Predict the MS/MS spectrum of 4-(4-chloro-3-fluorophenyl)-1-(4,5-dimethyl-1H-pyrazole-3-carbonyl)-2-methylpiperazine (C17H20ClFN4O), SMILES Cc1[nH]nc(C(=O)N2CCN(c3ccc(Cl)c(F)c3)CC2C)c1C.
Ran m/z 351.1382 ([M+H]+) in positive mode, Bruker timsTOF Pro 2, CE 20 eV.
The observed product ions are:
123.056 999 C6H7N2O+
166.098 85 C8H12N3O+
180.113 21 C9H14N3O+
227.074 26 C11H13ClFN2+
229.089 107
294.080 29 C14H14ClFN3O+
351.139 399 C17H21ClFN4O+
